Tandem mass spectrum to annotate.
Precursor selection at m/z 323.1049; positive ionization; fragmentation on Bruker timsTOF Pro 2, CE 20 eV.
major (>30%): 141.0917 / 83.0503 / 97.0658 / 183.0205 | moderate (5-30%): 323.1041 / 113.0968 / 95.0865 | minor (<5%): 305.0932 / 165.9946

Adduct [M+H]+ -> M = 323.1049 - 1.0073 = 322.0976 Da
69 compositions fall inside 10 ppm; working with C13H17F3N2O2S (+4.2 ppm; RDBE 5).
Key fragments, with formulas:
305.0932 C13H16F3N2OS+, loss of water (H2O)
183.0205 C5H6F3N2S+, loss of C8H12O2
141.0917 C8H13O2+, loss of C5H5F3N2S
113.0968 C7H13O+, loss of C6H5F3N2OS
97.0658 C6H9O+, loss of C7H9F3N2OS
95.0865 C7H11+, loss of C6H7F3N2O2S
83.0503 C5H7O+, loss of C8H11F3N2OS
Portions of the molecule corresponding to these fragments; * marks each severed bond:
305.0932 *CCC(CC*)C(C)C(=O)NCc1nc(C(F)(F)F)cs1
183.0205 *NCc1nc(C(F)(F)F)cs1
141.0917 *C(=O)C(C)C1CCOCC1
113.0968 *C(C)C1CCOCC1
The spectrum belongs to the C13H17F3N2O2S compound CC(C(=O)NCc1nc(C(F)(F)F)cs1)C1CCOCC1.
